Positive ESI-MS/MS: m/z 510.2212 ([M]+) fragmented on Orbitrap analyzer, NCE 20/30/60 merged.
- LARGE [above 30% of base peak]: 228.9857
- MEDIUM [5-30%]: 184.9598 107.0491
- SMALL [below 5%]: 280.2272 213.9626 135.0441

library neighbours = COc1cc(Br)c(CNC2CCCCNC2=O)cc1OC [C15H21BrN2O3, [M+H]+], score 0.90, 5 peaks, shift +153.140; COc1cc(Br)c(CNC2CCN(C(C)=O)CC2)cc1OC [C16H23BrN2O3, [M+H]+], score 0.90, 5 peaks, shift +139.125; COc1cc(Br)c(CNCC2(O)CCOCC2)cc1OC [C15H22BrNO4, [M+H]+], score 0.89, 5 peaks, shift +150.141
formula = C26H41BrNO4+
fragments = 280.2272 C17H30NO2+, 228.9857 C9H10BrO2+, 184.9598 C7H6BrO+, 107.0491 C7H7O+
class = Monoterpenoids
smiles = COc1cc(Br)c(C[N+]2(CCOCCC3CCC4CC3C4(C)C)CCOCC2)cc1OC
name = Pinaverium
